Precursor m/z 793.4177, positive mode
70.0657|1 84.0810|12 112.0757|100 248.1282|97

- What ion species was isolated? [2M+H]+
- Monoisotopic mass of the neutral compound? 396.2049
- Predicted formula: C23H28N2O4
- Fragment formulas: 248.1282 C14H18NO3+, 112.0757 C6H10NO+, 84.0810 C5H10N+
- Note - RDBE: 11
- Canonical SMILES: COc1cc(CNC2c3ccccc3CC2O)ccc1OCC(=O)N1CCCC1
- Which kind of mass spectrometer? Bruker timsTOF Pro 2
- Energy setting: 60 eV
- Collision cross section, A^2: 278.9
